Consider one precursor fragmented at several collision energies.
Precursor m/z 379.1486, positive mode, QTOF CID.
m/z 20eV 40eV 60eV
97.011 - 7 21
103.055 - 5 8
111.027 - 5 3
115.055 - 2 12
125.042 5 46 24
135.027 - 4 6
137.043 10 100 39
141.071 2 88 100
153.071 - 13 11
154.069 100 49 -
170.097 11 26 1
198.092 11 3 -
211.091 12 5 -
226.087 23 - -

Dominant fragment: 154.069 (C8H12NS+) at low energy, 141.071 (C11H9+) at high energy.
1. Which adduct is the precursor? [M+H]+
2. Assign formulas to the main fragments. 226.087 C14H12NO2+; 211.091 C10H15N2OS+; 198.092 C13H12NO+; 170.097 C12H12N+; 154.069 C8H12NS+; 153.071 C12H9+; 141.071 C11H9+; 137.043 C8H9S+
3. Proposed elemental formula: C22H22N2O2S
4. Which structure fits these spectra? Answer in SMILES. CC1c2ccsc2CCN1C(=O)CNC(=O)Cc1cccc2ccccc12
